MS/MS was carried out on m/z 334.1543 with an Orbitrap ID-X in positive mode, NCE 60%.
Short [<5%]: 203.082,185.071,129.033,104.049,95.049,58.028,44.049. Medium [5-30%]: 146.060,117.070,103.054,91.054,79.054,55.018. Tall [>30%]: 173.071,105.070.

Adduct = [M+H]+
Formula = C20H19N3O2
Smiles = CC(NC(=O)Cn1cnc(-c2ccccc2)cc1=O)c1ccccc1
